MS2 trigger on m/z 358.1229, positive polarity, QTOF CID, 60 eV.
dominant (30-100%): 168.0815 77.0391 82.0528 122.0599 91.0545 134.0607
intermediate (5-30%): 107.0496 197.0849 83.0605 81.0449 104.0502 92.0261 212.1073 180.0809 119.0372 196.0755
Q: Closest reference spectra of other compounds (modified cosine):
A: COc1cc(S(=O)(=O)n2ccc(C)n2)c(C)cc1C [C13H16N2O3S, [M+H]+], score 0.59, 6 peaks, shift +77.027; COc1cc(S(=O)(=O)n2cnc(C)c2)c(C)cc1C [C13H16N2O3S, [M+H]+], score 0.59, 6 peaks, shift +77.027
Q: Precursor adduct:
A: [M+H]+
Q: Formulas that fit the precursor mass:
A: C18H19N3O3S (+2.6 ppm), C21H15F4N (+4.4 ppm), C13H25FNO5PS (-5.3 ppm), C16H18F3N3OS (+9.4 ppm); 86 CHNOPSFCl formulas within 10 ppm
Q: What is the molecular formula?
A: C18H19N3O3S
Q: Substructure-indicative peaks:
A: 91.0545 = benzyl/tropylium, 77.0391 = phenyl
Q: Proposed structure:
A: COc1ccc(N(Cc2ccccc2)S(=O)(=O)c2cnn(C)c2)cc1
Q: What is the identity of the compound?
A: N-benzyl-N-(4-methoxyphenyl)-1-methyl-1H-pyrazole-4-sulfonamide
